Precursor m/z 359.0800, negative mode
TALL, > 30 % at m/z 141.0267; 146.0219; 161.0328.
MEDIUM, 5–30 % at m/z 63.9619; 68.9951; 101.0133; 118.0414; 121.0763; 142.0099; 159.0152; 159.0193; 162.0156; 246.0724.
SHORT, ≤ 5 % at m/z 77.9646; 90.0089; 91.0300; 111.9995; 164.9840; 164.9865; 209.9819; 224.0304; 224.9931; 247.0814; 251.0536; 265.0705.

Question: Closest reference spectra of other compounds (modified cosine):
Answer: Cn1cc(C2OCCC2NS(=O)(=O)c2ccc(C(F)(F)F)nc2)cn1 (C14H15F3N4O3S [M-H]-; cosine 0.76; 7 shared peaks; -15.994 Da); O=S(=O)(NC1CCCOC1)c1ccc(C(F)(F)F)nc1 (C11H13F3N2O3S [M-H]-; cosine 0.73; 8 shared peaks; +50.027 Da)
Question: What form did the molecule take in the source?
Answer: [M-H]-
Question: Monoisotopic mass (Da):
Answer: 360.0868
Question: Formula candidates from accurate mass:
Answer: C14H15F3N4O2S (+1.4 ppm), C7H18ClF4N6O2P (+5.3 ppm), C11H11F3N8O3 (-9.3 ppm); 128 CHNOPSFCl formulas within 10 ppm
Question: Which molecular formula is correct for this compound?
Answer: C14H15F3N4O2S
Question: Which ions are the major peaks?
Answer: 146.0219 C6H3F3N-; 121.0763 C7H9N2-; 91.0300 C5H3N2-; 68.9951 CF3-; 63.9619 O2S-
Question: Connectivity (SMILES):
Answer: O=S(=O)(NCc1cn2c(n1)CCCC2)c1ccc(C(F)(F)F)nc1
Question: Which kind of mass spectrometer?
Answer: Bruker timsTOF Pro 2
Question: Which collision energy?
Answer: 60 eV
Question: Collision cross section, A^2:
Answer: 177.4
